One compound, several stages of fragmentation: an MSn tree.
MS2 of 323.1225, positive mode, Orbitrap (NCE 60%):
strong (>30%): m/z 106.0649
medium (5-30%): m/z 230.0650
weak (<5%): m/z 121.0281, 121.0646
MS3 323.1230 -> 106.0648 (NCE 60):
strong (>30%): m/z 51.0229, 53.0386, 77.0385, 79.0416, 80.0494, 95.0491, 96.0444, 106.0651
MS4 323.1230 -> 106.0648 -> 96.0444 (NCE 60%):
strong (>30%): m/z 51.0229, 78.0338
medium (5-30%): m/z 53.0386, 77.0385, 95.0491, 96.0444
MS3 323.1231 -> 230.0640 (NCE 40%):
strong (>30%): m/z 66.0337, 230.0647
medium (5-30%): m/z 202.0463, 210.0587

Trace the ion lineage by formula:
C14H14F3N6+ -(C7H6F3N5)-> C7H8N+
C14H14F3N6+ -(C6H7N)-> C8H7F3N5+
Adduct: [M+H]+
Formula: C14H13F3N6
Smiles: CN(CCc1ccncc1)c1ccc2nnc(C(F)(F)F)n2n1
